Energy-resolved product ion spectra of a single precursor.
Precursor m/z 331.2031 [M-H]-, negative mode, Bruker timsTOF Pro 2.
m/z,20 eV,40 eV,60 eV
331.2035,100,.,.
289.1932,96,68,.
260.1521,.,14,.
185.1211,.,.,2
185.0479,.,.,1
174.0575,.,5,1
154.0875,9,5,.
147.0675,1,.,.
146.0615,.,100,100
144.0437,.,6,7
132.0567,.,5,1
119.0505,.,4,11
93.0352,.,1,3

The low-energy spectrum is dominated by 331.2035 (C19H27N2O3-), the high-energy spectrum by 146.0615 (C9H8NO-).
Q: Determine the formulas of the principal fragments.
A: 289.1932 C17H25N2O2-; 260.1521 C15H20N2O2-; 146.0615 C9H8NO-; 119.0505 C8H7O-
Q: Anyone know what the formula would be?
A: C19H28N2O3
Q: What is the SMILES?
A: CCOc1ccc(C2CC2NC(=O)C(NC(C)=O)C(C)(C)C)cc1
